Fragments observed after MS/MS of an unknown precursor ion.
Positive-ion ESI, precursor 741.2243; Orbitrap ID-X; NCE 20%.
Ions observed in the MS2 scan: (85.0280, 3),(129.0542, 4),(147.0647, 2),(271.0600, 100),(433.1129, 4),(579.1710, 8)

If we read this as [M+H]+, the neutral should be 741.2243 - 1.0073 = 740.2170 Da.
833 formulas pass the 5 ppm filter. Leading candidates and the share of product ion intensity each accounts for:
C43H33FN2O9 0.0 ppm, 100%
C39H29F5N6O4 0.0 ppm, 100%
C33H40O19 +0.9 ppm, 100%
Parsimony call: C33H40O19 (+0.9 ppm, RDBE 14) beats C43H33FN2O9, which covers the fragments equally but needs more heteroatom kinds.
Annotated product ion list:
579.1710 C27H31O14+, loss of an anhydrohexose (C6H10O5)
433.1129 C21H21O10+, loss of C12H20O9
271.0600 C15H11O5+, loss of C18H30O14
129.0542 C6H9O3+, loss of C27H32O16
85.0280 C4H5O2+, loss of C29H36O17
These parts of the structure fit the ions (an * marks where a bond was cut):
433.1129 *OCC1OC(Oc2cc(O)c3c(=O)cc(-c4ccc(O)cc4)oc3c2)C(O*)C(O)C1O
271.0600 *Oc1cc(O)c2c(=O)cc(-c3ccc(O)cc3)oc2c1
85.0280 *C(C)C(O)C(*)O
Name: Apigenin-7-O-(2G-rhamnosyl)gentiobioside; Formula: C33H40O19; SMILES: CC1OC(OC2C(Oc3cc(O)c4c(=O)cc(-c5ccc(O)cc5)oc4c3)OC(COC3OC(CO)C(O)C(O)C3O)C(O)C2O)C(O)C(O)C1O
Likely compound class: Phenylpropanoids and polyketides / Flavonoids
